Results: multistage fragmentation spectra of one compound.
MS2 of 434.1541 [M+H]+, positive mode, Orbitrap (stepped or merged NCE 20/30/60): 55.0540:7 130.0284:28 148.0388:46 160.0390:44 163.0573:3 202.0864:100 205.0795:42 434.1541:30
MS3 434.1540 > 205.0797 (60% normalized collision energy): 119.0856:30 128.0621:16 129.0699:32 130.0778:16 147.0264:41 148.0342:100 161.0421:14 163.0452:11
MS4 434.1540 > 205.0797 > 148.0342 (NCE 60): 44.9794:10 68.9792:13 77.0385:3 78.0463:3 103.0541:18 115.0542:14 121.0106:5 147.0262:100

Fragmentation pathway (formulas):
C24H24N3O3S+ -(C13H11NO3)-> C11H13N2S+
{"formula": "C24H23N3O3S", "smiles": "Cc1ccc(-c2nc(NC(=O)C(C(C)C)N3C(=O)c4ccccc4C3=O)sc2C)cc1"}
